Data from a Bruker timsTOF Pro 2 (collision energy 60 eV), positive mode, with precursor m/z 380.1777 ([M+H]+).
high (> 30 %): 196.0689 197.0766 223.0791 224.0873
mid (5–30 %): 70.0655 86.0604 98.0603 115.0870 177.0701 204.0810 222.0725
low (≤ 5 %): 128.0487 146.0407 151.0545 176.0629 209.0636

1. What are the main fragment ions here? 224.0873 C15H11FN+; 223.0791 C15H10FN+; 222.0725 C15H9FN+; 204.0810 C15H10N+; 177.0701 C14H9+; 98.0603 C5H8NO+; 86.0604 C4H8NO+; 70.0655 C4H8N+
2. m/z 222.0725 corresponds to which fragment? C15H9FN+
3. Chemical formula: C22H22FN3O2
4. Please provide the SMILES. C1C(C(N)=O)CCN1C(=O)CCc1c(-c2ccc(F)cc2)[nH]c2ccccc12
